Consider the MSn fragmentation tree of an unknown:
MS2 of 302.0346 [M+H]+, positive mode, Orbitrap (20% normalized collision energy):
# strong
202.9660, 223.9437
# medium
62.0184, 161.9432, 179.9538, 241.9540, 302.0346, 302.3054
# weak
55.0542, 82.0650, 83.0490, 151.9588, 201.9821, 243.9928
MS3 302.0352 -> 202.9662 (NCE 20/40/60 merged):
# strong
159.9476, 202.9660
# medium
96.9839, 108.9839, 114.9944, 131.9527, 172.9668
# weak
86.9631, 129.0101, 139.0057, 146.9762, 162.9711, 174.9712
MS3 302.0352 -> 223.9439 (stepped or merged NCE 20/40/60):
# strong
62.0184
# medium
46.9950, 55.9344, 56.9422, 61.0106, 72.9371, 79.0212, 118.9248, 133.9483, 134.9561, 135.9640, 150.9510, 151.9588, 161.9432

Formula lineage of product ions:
C13H14Cl2NO3+ -(C5H9NO)-> C8H5Cl2O2+
C13H14Cl2NO3+ -(C3H12NO)-> C10H2Cl2O2+
FORMULA: C13H13Cl2NO3
SMILES: COc1cc(Cl)c(Cl)cc1C(=O)N1C2COCC1C2
